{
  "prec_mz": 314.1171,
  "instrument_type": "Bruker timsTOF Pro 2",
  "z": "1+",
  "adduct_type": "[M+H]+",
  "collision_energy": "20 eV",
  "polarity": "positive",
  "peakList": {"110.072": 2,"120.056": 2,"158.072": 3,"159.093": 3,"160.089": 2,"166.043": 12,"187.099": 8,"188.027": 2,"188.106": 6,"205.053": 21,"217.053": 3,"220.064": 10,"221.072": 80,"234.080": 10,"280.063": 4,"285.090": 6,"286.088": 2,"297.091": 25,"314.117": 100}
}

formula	C16H16ClN5
smiles	CCc1c(NCc2ncccn2)cnn1-c1ccc(Cl)cc1
